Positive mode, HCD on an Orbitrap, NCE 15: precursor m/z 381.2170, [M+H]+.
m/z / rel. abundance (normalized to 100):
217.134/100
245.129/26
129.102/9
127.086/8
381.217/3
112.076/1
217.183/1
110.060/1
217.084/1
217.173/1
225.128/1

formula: C23H28N2O3
smiles: C1(C(N)=O)CCN(C(=O)C(Oc2cccc(C(C)C)c2)c2ccccc2)CC1
